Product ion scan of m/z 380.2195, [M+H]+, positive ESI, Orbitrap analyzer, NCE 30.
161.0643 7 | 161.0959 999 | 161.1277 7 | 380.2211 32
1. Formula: C20H25N7O
2. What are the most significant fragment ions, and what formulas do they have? 161.0959 C11H13O+
3. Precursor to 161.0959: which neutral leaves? C9H13N7
4. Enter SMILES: Cn1nnc2c(N3CCN(C(=O)c4ccc(C(C)(C)C)cc4)CC3)ncnc21
